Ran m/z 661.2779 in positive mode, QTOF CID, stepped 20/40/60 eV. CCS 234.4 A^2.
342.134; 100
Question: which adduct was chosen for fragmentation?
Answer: [2M+Na]+
Question: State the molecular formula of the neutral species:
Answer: C18H17N5O
